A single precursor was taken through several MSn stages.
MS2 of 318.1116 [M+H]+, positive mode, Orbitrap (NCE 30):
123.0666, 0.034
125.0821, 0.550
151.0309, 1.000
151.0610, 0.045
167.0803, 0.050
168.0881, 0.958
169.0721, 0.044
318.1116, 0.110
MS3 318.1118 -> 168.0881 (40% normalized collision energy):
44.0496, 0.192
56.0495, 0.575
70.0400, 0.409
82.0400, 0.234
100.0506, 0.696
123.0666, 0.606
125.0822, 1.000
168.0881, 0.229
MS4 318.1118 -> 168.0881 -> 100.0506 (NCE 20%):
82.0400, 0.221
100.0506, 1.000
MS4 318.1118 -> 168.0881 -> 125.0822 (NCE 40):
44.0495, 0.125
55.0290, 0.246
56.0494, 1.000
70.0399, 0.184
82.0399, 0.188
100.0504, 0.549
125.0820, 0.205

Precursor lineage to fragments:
C15H17ClN5O+ -(C9H7Cl)-> C6H10N5O+ -(CHNO)-> C5H9N4+
1. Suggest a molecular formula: C15H16ClN5O
2. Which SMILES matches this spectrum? O=C(NC1CCc2c(Cl)cccc21)N1CCn2cnnc2C1
